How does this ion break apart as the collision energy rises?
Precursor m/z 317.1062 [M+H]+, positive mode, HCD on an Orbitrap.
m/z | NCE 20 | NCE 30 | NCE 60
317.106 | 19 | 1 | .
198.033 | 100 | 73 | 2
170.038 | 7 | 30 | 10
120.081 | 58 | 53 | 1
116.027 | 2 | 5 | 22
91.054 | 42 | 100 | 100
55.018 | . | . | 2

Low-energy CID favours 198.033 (C7H8N3O2S+), whereas high-energy CID favours 91.054 (C7H7+).
1. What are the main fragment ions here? 198.033 C7H8N3O2S+; 170.038 C6H8N3OS+; 120.081 C8H10N+; 116.027 C3H6N3S+; 91.054 C7H7+
2. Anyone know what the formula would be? C15H16N4O2S
3. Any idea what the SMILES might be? Cc1nnc(NC(=O)C2CC(=O)N(Cc3ccccc3)C2)s1
